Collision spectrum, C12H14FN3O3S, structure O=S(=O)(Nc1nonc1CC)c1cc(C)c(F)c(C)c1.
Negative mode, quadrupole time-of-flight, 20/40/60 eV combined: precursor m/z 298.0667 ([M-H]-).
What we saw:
0-5%: 298.0665 [C12H13FN3O3S-]; 243.0247. 5-30%: 227.0294; 203.0184; 123.0611 [C8H8F-]. 30-100%: 187.0240 [C8H8FO2S-].
